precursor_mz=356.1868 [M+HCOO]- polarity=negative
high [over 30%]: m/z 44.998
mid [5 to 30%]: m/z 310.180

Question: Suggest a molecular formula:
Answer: C20H25NO2
Question: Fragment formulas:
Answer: 310.180 C20H24NO2-
Question: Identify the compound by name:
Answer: Dienogest
Question: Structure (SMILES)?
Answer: C12CCC(O)(CC#N)C1(C)CCC1=C3CCC(=O)C=C3CCC12
Question: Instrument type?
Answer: Orbitrap ID-X
Question: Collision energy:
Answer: 20% (normalized)
